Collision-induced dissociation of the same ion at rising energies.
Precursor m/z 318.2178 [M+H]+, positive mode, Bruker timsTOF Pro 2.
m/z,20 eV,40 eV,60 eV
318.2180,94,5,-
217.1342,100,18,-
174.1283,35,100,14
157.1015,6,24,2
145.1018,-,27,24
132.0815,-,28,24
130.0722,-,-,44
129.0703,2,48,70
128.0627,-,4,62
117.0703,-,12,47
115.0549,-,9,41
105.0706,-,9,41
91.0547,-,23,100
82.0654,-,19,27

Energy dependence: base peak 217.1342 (C13H17N2O+) at low CE -> 91.0547 (C7H7+) at high CE.
Main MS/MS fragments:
217.1342 C13H17N2O+; 174.1283 C12H16N+; 157.1015 C12H13+; 145.1018 C11H13+; 132.0815 C9H10N+; 129.0703 C10H9+; 128.0627 C10H8+; 117.0703 C9H9+
Formula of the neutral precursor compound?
C18H27N3O2
Give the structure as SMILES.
CC1COCC1NC(=O)N1CCC(CN)(c2ccccc2)CC1
Name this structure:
4-(aminomethyl)-N-(4-methyloxolan-3-yl)-4-phenylpiperidine-1-carboxamide
